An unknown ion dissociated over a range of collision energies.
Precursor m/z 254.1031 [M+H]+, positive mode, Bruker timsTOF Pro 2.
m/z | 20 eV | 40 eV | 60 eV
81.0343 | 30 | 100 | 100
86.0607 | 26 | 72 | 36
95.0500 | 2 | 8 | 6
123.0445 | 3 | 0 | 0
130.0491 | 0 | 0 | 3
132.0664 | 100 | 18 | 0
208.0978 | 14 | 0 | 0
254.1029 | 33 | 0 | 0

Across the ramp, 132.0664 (C5H10NO3+) is the base peak at the low end and 81.0343 (C5H5O+) at the high end.
{"formula": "C12H15NO5", "smiles": "O=C(O)C1CN(C(=O)CCc2ccco2)CCO1"}
